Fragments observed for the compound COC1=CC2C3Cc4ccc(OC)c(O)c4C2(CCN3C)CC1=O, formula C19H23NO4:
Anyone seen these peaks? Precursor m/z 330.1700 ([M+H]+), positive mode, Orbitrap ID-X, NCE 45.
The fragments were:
strong (>30%): 44.0495 58.0650 181.0647 239.0700 223.0753 207.0440 209.0596
medium (5-30%): 330.1696
